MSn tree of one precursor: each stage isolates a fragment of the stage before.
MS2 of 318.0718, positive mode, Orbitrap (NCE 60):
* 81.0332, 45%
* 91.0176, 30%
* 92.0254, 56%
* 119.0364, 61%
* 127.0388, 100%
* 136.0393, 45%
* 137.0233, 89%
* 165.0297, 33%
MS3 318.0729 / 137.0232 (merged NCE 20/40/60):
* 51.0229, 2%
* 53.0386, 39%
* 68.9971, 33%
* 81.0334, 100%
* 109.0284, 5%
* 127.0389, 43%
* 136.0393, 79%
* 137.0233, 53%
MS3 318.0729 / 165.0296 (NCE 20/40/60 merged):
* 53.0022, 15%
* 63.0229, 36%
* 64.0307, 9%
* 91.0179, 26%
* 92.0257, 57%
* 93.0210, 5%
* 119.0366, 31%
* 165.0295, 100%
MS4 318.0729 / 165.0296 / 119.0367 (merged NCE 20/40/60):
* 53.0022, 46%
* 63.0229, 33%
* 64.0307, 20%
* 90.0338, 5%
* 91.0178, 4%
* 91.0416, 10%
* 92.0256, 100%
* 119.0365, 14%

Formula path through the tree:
C14H12N3O6+, minus C7H7N3O3 gives C7H5O3+
C14H12N3O6+, minus C7H7NO3 gives C7H5N2O3+, minus NO2 gives C7H5NO+
Adduct	[M+H]+
Formula	C14H11N3O6
Smiles	O=C(NN=Cc1ccc(O)c([N+](=O)[O-])c1)c1cc(O)cc(O)c1
Name	Neuraminidase-IN-1
